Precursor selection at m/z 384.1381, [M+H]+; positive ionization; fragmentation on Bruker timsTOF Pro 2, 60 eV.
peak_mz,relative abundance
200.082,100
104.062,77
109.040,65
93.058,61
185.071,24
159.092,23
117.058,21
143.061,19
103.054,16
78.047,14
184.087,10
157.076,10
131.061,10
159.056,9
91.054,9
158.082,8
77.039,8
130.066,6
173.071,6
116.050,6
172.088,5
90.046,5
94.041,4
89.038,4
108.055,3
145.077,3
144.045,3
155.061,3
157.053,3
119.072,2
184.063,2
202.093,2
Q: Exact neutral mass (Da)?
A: 383.1304
Q: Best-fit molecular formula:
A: C20H21N3O3S
Q: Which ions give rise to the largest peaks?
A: 200.082 C11H10N3O+; 109.040 C5H5N2O+; 104.062 C8H8+
Q: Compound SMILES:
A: c1cc(CS(C)(=O)=O)ccc1CNC(=O)c1cc(C)n(-c2ccccc2)n1
Q: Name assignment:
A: N-{[4-(methanesulfonylmethyl)phenyl]methyl}-5-methyl-1-phenyl-1H-pyrazole-3-carboxamide
